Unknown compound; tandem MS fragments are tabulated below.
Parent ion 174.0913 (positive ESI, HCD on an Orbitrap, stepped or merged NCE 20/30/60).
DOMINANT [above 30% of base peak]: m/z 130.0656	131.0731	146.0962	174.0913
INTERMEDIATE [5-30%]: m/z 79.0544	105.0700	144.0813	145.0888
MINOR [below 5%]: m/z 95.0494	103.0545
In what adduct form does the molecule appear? [M+H]+. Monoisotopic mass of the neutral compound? 173.0841. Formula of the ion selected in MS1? C11H12NO+. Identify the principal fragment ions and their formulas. 146.0962 C10H12N+; 145.0888 C10H11N+; 144.0813 C10H10N+; 131.0731 C9H9N+; 130.0656 C9H8N+. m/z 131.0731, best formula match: C9H9N+. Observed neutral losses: CO (carbon monoxide) to 146.0962, CH2O (formaldehyde) to 144.0813. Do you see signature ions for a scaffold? 130.0656 = indolylmethyl (quinolinium). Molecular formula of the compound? C11H11NO. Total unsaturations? 7. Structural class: Indoles and derivatives. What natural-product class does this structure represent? Alkaloids; Tryptophan alkaloids; Simple indole alkaloids. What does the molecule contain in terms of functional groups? aldehyde; benzene ring; indole. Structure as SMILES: Cc1cccc2c(C=O)cn(C)c12. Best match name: 1,7-dimethyl-1H-indole-3-carbaldehyde.
